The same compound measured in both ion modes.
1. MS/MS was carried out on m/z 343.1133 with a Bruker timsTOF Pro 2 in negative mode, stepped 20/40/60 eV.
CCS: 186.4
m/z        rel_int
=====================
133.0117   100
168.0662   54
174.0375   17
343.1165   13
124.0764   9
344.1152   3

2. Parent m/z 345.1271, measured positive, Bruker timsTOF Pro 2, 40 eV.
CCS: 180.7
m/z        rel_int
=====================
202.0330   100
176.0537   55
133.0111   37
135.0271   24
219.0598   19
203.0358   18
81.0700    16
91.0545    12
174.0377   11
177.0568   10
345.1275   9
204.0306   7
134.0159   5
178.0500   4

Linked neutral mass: 344.1206 from 343.1133 as [M-H]-, 344.1198 from 345.1271 as [M+H]+
FORMULA: C18H20N2O3S
FRAGMENTS: from the [M+H]+ precursor, 219.0598 C11H11N2OS+; 202.0330 C11H8NOS+; 176.0537 C10H10NS+; 91.0545 C7H7+; 81.0700 C6H9+
NAME: 4-(2-methyl-4-phenyl-1,3-thiazole-5-amido)cyclohexane-1-carboxylic acid
SMILES: Cc1nc(-c2ccccc2)c(C(=O)NC2CCC(C(=O)O)CC2)s1
